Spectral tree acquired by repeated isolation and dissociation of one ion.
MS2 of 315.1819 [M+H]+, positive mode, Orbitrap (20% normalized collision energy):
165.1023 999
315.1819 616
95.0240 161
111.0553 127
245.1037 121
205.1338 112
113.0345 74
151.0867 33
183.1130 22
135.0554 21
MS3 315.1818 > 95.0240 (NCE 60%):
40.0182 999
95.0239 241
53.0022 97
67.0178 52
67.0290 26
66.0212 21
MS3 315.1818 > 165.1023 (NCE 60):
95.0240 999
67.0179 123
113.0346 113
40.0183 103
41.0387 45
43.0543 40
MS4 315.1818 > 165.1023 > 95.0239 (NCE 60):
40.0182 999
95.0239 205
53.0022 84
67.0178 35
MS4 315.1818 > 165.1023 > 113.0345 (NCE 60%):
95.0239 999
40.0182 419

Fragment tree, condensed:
C17H23N4O2+ -(C13H20N2O)-> C4H3N2O+
C17H23N4O2+ -(C8H10N2O)-> C9H13N2O+ -(C5H10)-> C4H3N2O+
{"formula": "C17H22N4O2", "smiles": "CCC(CC)n1nccc1C(=O)N1CC(C)Oc2ncccc21"}
